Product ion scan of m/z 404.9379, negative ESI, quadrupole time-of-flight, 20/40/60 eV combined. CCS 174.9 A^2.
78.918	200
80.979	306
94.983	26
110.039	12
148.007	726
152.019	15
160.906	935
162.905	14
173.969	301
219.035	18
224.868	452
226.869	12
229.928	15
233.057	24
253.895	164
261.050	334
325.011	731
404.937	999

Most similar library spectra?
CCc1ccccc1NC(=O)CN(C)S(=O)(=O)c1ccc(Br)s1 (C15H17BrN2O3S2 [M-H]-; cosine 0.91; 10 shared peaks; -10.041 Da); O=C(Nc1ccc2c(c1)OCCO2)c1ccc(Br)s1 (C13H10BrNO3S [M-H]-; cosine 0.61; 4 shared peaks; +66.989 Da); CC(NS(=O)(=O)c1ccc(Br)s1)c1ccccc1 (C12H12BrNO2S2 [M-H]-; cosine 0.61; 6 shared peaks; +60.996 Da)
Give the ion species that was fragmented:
[M-H]-
Determine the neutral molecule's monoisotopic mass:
405.9457
Provide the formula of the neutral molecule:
C13H12BrFN2O3S2
Molecular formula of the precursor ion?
C13H11BrFN2O3S2-
Note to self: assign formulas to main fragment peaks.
325.011 C13H10FN2O3S2-, 224.868 C4H2BrO2S2-, 173.969 C5H4NO2S2-, 160.906 C4H2BrS-, 80.979 C4HS-
Structure, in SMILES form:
CN(CC(=O)Nc1cccc(F)c1)S(=O)(=O)c1ccc(Br)s1
Substance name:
N-(3-fluorophenyl)-2-(N-methyl-5-bromothiophene-2-sulfonamido)acetamide
